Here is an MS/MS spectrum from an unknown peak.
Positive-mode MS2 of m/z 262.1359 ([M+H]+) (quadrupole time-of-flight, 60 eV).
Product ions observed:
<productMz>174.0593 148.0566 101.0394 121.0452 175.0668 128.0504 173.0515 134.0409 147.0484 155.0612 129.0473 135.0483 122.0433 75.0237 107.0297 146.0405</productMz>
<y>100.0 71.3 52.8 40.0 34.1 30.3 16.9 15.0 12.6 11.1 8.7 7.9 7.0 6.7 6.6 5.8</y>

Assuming [M+H]+, what neutral mass results? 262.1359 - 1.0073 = 261.1286 Da.
Q: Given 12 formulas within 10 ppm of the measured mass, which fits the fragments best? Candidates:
C14H16FN3O +3.4 ppm, 98%
C14H19N3S -5.2 ppm, 24%
C17H15N3 +7.8 ppm, 24%
C7H13F2N9 +9.3 ppm, 96%
No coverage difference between C14H16FN3O and C7H13F2N9 was observed; formula = C14H16FN3O (+3.4 ppm, RDBE 8).
Identify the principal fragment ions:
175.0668 C10H8FN2+, loss of C4H9NO
174.0593 C10H7FN2+, loss of C4H10NO
173.0515 C10H6FN2+, loss of C4H11NO
148.0566 C9H7FN+, loss of C5H10N2O
134.0409 C8H5FN+, loss of C6H12N2O
Cleavage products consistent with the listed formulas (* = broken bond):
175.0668 *C(c1ccc(F)cc1)c1ncc[nH]1
174.0593 *C(c1ccc(F)cc1)c1ncc[nH]1
173.0515 *C(c1ccc(F)cc1)c1ncc[nH]1
Result: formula C14H16FN3O, SMILES CCCC(=O)NC(c1ccc(F)cc1)c1ncc[nH]1
